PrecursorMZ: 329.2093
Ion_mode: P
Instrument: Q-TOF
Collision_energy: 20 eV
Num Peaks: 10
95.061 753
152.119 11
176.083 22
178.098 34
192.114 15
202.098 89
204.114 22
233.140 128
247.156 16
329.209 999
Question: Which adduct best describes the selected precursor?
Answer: [M+H]+
Question: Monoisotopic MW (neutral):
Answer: 328.2012
Question: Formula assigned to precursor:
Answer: C17H25N6O+
Question: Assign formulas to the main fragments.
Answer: 233.140 C12H17N4O+, 202.098 C11H12N3O+, 178.098 C9H12N3O+, 95.061 C5H7N2+
Question: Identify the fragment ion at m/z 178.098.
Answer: C9H12N3O+
Question: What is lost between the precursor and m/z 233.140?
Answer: C5H8N2
Question: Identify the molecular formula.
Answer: C17H24N6O
Question: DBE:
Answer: 9
Question: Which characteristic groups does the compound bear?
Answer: amide; tertiary amine; aniline nitrogen; pyridine; pyrazole
Question: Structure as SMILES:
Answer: CNC(=O)c1cccnc1N1CCCN(Cc2cnn(C)c2)CC1
Question: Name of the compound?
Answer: N-methyl-2-{4-[(1-methyl-1H-pyrazol-4-yl)methyl]-1,4-diazepan-1-yl}pyridine-3-carboxamide
